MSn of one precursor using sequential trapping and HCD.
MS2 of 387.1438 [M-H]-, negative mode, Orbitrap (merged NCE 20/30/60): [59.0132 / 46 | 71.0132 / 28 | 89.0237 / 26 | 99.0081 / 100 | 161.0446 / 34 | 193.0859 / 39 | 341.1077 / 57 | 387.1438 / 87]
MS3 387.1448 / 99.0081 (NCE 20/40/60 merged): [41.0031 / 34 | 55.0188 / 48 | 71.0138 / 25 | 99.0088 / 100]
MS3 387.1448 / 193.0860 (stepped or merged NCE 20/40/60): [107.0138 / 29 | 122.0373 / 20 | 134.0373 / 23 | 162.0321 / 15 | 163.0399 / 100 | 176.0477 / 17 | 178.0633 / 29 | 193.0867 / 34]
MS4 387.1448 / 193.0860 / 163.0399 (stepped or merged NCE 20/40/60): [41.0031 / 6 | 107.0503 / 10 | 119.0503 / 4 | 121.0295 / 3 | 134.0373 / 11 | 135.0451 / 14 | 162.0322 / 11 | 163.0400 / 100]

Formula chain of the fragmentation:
C21H23O7-, minus C17H20O4 gives C4H3O3-
C21H23O7-, minus C10H10O4 gives C11H13O3-, minus C2H6 gives C9H7O3-
Which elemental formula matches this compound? C21H24O7. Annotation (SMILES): COc1cc(CC2(O)C(=O)OCC2Cc2ccc(OC)c(OC)c2)ccc1O. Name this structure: Trachelogenin.
